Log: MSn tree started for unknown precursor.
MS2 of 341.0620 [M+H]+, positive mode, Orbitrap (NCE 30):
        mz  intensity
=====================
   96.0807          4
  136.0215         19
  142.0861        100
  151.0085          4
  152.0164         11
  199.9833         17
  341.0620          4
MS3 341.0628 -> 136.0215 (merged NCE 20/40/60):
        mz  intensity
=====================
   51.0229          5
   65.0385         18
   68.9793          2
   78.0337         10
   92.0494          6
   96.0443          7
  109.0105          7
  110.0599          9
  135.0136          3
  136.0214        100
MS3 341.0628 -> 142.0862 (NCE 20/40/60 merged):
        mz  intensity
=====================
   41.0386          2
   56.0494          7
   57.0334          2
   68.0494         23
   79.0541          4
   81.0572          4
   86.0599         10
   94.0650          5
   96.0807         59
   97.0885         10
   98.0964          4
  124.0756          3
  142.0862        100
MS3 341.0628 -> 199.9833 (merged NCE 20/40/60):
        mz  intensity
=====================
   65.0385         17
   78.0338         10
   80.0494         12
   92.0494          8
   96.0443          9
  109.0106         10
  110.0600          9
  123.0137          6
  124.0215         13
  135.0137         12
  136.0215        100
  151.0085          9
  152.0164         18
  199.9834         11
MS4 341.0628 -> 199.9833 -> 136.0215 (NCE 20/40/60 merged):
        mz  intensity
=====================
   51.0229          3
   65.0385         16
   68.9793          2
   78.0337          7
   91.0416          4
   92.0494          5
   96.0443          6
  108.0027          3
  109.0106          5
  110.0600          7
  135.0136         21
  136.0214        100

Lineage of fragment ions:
C14H17N2O4S2+ -(C7H11NO4S)-> C7H6NS+
C14H17N2O4S2+ -(C7H5NO2S2)-> C7H12NO2+
C14H17N2O4S2+ -(C7H11NO2)-> C7H6NO2S2+ -(O2S)-> C7H6NS+
{"formula": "C14H16N2O4S2", "smiles": "CCC1C(C(=O)O)CCN1S(=O)(=O)c1cnc2ccsc2c1"}
